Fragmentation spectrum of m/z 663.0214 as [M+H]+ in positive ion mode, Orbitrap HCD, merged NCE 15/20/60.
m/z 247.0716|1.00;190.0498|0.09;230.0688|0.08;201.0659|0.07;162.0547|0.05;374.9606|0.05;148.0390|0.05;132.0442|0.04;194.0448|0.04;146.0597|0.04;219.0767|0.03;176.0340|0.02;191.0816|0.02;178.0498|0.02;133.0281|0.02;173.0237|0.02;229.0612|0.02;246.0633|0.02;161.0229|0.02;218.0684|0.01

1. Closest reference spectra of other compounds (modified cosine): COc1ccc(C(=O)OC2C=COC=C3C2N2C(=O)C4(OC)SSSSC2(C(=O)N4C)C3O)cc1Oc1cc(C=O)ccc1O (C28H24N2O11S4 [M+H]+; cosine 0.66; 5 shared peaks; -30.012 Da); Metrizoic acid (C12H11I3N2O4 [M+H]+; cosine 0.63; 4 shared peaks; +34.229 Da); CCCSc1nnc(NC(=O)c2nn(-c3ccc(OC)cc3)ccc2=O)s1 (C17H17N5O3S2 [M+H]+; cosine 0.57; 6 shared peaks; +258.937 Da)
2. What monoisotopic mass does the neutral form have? 662.0157
3. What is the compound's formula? C27H22N2O10S4
4. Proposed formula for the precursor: C27H23N2O10S4+
5. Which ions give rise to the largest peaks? 247.0716 C12H11N2O4+, 201.0659 C11H9N2O2+, 194.0448 C9H8NO4+
6. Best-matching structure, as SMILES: O(C(=O)c1ccc(OC)c(Oc2cc(C=O)ccc2O)c1)C1C=COC=C2C1N1C(=O)C3SSSSC1(C(=O)N3C)C2O
7. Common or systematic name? Secoemestrin C
8. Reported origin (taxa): Aspergillus foveolatus
